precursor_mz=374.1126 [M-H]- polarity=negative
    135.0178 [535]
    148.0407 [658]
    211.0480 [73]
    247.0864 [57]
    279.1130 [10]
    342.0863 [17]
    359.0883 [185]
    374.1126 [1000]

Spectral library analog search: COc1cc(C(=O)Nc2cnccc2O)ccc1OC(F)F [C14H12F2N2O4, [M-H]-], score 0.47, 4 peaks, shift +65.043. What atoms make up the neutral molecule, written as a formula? C19H16F3N3O2. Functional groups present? amide, methoxy, benzene ring, pyrazole, trifluoromethyl. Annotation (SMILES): COc1ccc(C)cc1NC(=O)c1cccc(-n2ccc(C(F)(F)F)n2)c1. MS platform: Bruker timsTOF Pro 2. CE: 20/40/60 eV combined. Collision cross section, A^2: 211.4.
